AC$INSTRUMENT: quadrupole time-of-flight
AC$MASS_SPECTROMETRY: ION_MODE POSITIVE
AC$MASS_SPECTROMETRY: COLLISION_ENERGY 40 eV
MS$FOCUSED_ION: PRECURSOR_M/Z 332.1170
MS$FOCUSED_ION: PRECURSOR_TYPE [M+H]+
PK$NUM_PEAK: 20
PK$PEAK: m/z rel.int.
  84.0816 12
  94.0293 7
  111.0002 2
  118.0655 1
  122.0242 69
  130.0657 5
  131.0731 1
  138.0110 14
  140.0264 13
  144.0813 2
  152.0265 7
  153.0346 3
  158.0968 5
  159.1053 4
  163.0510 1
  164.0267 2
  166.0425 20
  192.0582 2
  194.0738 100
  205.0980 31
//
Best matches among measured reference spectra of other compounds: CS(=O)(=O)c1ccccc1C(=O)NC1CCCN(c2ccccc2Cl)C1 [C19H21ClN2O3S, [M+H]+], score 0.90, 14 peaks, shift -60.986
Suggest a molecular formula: C17H18ClN3O2
Write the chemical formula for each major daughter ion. 205.0980 C11H13N2O2+, 194.0738 C11H13ClN+, 166.0425 C9H9ClN+, 138.0110 C7H5ClN+, 122.0242 C6H4NO2+
SMILES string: O=C(NC1CCCN(c2ccccc2Cl)C1)c1ccc(O)nc1
